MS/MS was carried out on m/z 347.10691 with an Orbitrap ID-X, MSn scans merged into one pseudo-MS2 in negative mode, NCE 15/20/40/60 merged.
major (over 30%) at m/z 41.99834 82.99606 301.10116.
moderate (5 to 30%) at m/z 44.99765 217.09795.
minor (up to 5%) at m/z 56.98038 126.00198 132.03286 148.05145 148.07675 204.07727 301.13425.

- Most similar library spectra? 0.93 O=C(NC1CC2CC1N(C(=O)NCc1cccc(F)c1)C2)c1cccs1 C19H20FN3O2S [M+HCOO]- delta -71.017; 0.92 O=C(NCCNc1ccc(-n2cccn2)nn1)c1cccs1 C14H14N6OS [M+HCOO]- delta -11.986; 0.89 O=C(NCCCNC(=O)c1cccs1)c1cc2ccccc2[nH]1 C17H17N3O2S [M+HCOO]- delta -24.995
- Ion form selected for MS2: [M+HCOO]-
- Neutral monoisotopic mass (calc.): 302.1089
- Which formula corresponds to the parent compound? C16H18N2O2S
- What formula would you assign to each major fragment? 301.10116 C16H17N2O2S-; 82.99606 C4H3S-; 41.99834 CNO-
- Diagnostic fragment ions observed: 41.99834 = cyanate
- In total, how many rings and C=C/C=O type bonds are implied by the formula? 9
- SMILES: c1cc(CC)ccc1C(=O)NCCNC(=O)c1cccs1
